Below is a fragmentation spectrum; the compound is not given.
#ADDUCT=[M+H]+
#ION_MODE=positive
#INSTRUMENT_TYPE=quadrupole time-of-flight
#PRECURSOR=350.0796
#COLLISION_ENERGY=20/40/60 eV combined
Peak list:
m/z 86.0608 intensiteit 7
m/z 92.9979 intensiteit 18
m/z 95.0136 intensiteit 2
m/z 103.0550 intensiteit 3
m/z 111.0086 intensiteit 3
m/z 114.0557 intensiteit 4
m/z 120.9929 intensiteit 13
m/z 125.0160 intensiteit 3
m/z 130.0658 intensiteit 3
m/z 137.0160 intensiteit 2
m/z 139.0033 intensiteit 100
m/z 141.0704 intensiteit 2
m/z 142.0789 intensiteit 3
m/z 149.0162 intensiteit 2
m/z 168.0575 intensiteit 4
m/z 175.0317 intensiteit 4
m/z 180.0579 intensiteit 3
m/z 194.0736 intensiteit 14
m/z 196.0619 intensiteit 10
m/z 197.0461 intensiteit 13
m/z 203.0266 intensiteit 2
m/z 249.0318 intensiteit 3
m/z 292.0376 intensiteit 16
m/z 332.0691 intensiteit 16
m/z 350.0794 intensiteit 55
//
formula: C17H16ClNO5
smiles: C(=O)(c1cc(C(=O)O)co1)N1CC(c2cccc(Cl)c2)OCC1C
